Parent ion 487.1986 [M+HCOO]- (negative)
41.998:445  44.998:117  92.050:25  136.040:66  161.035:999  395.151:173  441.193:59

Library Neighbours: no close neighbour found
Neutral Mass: 442.2005
Candidate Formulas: C26H26N4O3 (-0.2 ppm), C15H31FN6O6S (-1.3 ppm), C17H35ClN4O5S (-2.9 ppm); 79 CHNOPSFCl formulas within 5 ppm
Formula: C26H26N4O3
Smiles: CCOC(=O)c1ccccc1NC(=O)NCC(c1cccnc1)c1cn(C)c2ccccc12
Name: ETHYL 2-({[2-(1-METHYL-1H-INDOL-3-YL)-2-(PYRIDIN-3-YL)ETHYL]CARBAMOYL}AMINO)BENZOATE
Instrument: Orbitrap ID-X, MSn scans merged into one pseudo-MS2
Collision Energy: merged NCE 15/20/40/60
